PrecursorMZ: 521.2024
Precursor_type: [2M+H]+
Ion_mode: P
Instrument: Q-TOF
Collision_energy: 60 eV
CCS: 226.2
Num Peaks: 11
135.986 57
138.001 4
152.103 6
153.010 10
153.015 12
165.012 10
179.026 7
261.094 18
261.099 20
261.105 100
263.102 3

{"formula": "C14H16N2OS", "fragments": "261.105 C14H17N2OS+, 165.012 C7H5N2OS+, 138.001 C6H4NOS+, 135.986 C6H2NOS+", "smiles": "N#Cc1ccsc1C(=O)N1CC2CCCCC2C1"}
